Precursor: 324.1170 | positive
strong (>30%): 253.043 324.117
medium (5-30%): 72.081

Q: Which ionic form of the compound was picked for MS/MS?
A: [M+H]+
Q: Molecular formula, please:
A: C18H17N3OS
Q: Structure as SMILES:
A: Nc1c(C(=O)N2CCCC2)sc2nc(-c3ccccc3)ccc12
Q: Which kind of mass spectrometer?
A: Orbitrap ID-X
Q: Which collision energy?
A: 20% (normalized)
